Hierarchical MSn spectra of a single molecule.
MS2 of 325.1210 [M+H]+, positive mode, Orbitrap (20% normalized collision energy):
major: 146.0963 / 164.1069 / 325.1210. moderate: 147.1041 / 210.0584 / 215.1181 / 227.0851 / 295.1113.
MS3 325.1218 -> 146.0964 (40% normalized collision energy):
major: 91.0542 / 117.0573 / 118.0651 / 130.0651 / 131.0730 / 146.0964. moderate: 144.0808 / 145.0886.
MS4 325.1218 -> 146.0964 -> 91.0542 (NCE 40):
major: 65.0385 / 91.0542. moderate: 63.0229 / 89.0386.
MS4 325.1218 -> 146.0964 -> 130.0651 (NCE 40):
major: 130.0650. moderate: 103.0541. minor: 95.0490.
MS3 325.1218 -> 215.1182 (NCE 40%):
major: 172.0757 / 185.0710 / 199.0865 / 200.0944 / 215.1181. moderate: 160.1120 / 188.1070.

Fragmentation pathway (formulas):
C15H21N2O4S+ -(C5H9NO4S)-> C10H12N+ -(C3H5N)-> C7H7+
C15H21N2O4S+ -(C5H9NO4S)-> C10H12N+ -(CH4)-> C9H8N+
Question: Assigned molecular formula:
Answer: C15H20N2O4S
Question: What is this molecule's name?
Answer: 3-methyl-N-[(1-methyl-1,2,3,4-tetrahydroquinolin-7-yl)sulfonyl]oxetane-3-carboxamide
Question: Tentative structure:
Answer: CN1CCCc2ccc(S(=O)(=O)NC(=O)C3(C)COC3)cc21
